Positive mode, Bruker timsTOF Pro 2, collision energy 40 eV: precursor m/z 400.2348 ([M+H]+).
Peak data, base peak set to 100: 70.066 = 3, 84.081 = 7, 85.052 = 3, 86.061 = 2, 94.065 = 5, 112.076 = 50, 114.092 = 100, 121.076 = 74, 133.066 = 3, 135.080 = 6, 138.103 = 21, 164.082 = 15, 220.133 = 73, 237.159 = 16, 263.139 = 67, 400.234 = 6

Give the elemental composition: C21H29N5O3
Library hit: 1-({3-[2-(morpholin-4-yl)ethoxy]phenyl}methyl)-3-(4,5,6,7-tetrahydro-1H-indazol-5-yl)urea
SMILES: O=C(NCc1cccc(OCCN2CCOCC2)c1)NC1CCc2[nH]ncc2C1
